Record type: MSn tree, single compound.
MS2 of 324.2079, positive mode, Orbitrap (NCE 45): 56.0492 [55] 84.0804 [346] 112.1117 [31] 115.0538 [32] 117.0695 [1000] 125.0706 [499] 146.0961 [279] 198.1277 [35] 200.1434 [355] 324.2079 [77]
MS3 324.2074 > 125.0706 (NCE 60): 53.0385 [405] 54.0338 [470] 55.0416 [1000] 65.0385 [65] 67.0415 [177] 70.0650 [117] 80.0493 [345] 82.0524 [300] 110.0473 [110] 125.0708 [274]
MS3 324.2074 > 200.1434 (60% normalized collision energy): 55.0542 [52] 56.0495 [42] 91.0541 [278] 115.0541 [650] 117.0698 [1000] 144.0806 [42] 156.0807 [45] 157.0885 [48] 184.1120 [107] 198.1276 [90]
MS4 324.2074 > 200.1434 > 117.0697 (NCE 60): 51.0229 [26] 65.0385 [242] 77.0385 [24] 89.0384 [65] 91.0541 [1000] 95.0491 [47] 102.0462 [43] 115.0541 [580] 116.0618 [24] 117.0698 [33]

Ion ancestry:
C20H26N3O+ -(C14H17N)-> C6H9N2O+
C20H26N3O+ -(C6H8N2O)-> C14H18N+ -(C5H9N)-> C9H9+
Adduct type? [M+H]+. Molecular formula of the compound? C20H25N3O. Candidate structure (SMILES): CCc1cnc(OC2CCN(C3Cc4ccccc4C3)CC2)nc1.
